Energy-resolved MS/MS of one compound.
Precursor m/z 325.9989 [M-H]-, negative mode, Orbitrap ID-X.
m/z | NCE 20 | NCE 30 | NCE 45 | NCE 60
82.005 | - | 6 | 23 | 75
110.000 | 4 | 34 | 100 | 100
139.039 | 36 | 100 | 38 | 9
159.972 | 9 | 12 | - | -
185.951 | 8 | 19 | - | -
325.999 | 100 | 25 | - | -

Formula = C14H11Cl2NO4
Smiles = CCOc1coc(C(=O)Nc2ccc(Cl)c(Cl)c2)cc1=O
